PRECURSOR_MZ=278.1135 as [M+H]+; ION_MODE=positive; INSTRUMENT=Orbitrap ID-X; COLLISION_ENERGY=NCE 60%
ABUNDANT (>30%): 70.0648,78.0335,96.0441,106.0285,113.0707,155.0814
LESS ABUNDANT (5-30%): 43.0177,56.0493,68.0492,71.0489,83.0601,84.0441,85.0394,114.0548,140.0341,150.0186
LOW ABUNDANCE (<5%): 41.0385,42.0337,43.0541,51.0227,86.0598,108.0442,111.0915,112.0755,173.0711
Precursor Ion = C13H16N3O4+
Fragments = 155.0814 C7H11N2O2+; 113.0707 C5H9N2O+; 96.0441 C5H6NO+; 78.0335 C5H4N+; 70.0648 C4H8N+
Formula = C13H15N3O4
Rdbe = 8
Smiles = CC(=O)NC1CCN(C(=O)c2ccc(C(=O)O)nc2)C1
